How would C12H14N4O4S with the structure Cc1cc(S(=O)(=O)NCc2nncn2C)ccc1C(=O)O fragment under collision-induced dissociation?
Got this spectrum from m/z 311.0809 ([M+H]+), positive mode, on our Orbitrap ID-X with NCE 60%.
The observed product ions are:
- +++ (30-100%): 146.0600 135.0440 [C8H7O2+] 96.0555 [C4H6N3+] 84.0555 [C3H6N3+] 79.0541 [C6H7+] 42.0338
- ++ (5-30%): 163.0501 153.0546 118.0412 [C8H6O+] 111.0664 [C4H7N4+] 107.0490 [C7H7O+] 97.0508 [C3H5N4+] 95.0490 [C6H7O+] 91.0541 [C7H7+] 77.0385 [C6H5+] 69.0446
